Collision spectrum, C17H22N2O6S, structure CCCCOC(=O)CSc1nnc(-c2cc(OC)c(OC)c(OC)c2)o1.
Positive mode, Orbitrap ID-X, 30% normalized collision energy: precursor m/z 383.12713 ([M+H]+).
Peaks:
193.07302 100
195.06482 95
225.04512 69
281.05876 69 C12H13N2O4S+
309.05370 68 C13H13N2O5S+
327.06416 40 C13H15N2O6S+
249.08661 35
194.08077 14
254.04773 10
57.06965 10 C4H9+
220.06017 10 C11H10NO4+
383.12705 9 C17H23N2O6S+
